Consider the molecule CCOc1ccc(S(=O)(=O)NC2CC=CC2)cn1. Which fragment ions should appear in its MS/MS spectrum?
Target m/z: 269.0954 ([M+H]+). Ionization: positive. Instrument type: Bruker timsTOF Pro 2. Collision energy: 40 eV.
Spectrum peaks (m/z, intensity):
below 5%: 241.064 [C10H13N2O3S+] 112.040 111.056 110.024 66.034 [C4H4N+]
5-30%: 177.015 157.007 [C5H5N2O2S+] 95.037 [C5H5NO+] 94.029 [C5H4NO+] 93.045 82.066 [C5H8N+] 78.034 [C5H4N+]
above 30% of base peak: 175.018 [C5H7N2O3S+]
Ion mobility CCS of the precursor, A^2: 162.9
